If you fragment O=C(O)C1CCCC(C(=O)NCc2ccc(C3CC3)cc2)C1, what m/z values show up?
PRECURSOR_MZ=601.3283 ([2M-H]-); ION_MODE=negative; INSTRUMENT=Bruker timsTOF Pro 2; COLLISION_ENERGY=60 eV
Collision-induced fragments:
# +++ (> 30 %)
256.171 [C17H22NO-] 300.162 [C18H22NO3-]
# ++ (5–30 %)
254.155 [C17H20NO-] 282.151 [C18H20NO2-]
CCS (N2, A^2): 241.7
